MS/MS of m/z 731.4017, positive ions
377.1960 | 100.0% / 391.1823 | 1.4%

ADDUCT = [2M+Na]+
FORMULA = C20H26N4O2
INSTRUMENT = Bruker timsTOF Pro 2
COLLISION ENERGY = 20 eV
CCS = 261.5
